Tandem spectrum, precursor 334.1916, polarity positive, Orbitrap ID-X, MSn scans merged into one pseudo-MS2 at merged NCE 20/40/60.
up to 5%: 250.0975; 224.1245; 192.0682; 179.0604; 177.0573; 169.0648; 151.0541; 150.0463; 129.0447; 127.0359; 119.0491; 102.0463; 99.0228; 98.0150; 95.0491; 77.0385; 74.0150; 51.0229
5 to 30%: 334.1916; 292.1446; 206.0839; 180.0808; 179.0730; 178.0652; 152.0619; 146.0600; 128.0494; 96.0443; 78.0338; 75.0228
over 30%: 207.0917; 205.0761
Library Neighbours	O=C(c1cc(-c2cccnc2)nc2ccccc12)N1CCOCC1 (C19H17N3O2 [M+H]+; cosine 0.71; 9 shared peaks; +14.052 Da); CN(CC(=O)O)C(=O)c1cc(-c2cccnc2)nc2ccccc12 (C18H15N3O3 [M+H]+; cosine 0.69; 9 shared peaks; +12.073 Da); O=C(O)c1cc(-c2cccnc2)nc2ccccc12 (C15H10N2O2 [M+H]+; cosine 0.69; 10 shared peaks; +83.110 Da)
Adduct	[M+H]+
Formula	C21H23N3O
Neutral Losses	C3H6 (propene) to 292.1446
Smiles	c12ccccc1c(C(=O)N(CCC)CCC)cc(-c1ccccn1)n2
